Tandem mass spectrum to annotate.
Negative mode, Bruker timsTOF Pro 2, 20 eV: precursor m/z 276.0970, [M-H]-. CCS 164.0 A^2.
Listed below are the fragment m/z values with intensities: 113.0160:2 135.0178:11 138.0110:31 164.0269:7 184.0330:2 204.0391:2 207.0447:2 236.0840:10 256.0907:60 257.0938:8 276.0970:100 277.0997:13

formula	C11H14F3N3O2
groups	amide; imidazole; trifluoromethyl
smiles	CCOC1CC(NC(=O)c2nc[nH]c2C(F)(F)F)C1
name	N-[(1s,3s)-3-ethoxycyclobutyl]-5-(trifluoromethyl)-1H-imidazole-4-carboxamide
